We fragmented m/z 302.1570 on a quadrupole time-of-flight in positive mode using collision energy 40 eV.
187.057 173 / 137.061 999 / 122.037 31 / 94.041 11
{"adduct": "[M+H]+", "candidate_formulas": "C15H21F2NO3 (+2.6 ppm), C15H24FNO2S (-4.8 ppm), C10H22ClF2N5O (+5.4 ppm), C9H22F2N5O2P (+6.0 ppm), C8H24FN7S2 (-7.1 ppm); 24 CHNOPSFCl formulas within 10 ppm", "formula": "C15H21F2NO3", "precursor_ion": "C15H22F2NO3+", "fragments": "187.057 C9H9F2O2+", "groups": "alcohol; methoxy; tertiary amine; benzene ring; piperidine", "smiles": "COc1cc(CN2CCC(CO)CC2)ccc1OC(F)F"}
